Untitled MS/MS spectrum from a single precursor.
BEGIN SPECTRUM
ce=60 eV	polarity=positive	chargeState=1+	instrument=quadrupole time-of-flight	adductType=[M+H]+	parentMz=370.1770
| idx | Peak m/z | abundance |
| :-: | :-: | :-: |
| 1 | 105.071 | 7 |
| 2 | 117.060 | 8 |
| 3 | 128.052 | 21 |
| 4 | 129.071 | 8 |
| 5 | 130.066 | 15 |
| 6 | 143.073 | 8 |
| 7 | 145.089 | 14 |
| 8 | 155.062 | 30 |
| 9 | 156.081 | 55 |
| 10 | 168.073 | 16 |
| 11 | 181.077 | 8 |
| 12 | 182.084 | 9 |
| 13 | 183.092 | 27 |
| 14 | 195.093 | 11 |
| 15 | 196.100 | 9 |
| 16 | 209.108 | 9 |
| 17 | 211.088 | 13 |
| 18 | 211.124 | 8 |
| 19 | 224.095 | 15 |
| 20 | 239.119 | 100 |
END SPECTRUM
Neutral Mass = 369.1689
Precursor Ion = C20H24N3O4+
Fragments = 239.119 C15H15N2O+, 211.088 C13H11N2O+, 196.100 C13H12N2+, 195.093 C13H11N2+, 183.092 C12H11N2+
Formula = C20H23N3O4
Rdbe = 11
Groups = carboxylic acid; amide; benzene ring; morpholine; pyrazole
Name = 4-[1-(4-ethylphenyl)-1H,4H,5H,6H-cyclopenta[c]pyrazole-3-carbonyl]morpholine-2-carboxylic acid
Smiles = CCc1ccc(-n2nc(C(=O)N3CCOC(C(=O)O)C3)c3c2CCC3)cc1
